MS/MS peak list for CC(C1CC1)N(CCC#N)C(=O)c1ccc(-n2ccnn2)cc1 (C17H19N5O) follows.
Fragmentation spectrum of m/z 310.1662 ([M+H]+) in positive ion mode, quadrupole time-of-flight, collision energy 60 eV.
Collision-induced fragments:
89.0389;10
91.0543;4
103.0184;3
116.0497;12
117.0573;5
145.0642;100
201.0779;4
CCS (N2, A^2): 182.9
